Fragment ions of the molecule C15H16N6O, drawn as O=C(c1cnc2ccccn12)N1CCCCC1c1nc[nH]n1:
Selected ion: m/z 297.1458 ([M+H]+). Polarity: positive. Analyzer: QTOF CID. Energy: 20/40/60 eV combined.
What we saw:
145.040:100
297.146:58
119.061:35
179.093:29
117.045:17
90.034:14
136.087:14
108.056:7
CCS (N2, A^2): 169.2
